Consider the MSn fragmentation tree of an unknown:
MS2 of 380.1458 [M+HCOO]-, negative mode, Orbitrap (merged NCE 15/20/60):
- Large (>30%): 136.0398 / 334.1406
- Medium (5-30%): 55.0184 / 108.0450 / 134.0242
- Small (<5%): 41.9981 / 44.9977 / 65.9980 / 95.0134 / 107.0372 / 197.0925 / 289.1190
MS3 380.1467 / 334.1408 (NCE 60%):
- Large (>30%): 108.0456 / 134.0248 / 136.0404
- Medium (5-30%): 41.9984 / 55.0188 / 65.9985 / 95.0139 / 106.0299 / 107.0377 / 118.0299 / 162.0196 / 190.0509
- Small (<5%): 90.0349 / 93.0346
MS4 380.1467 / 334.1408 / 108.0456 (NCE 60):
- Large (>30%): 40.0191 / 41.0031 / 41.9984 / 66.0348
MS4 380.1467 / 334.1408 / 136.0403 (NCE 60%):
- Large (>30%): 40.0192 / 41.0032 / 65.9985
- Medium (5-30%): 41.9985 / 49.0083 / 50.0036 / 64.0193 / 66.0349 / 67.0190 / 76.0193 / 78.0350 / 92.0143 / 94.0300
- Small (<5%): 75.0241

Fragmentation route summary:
C17H22N3O7-, minus CH2O2 gives C16H20N3O5-, minus C10H14N2O4 gives C6H6NO-
C17H22N3O7-, minus CH2O2 gives C16H20N3O5-, minus C9H14N2O3 gives C7H6NO2-
formula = C16H21N3O5
smiles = CC(C(=O)Nc1ccc2c(c1)OCO2)N1CCCC(O)(C(N)=O)C1
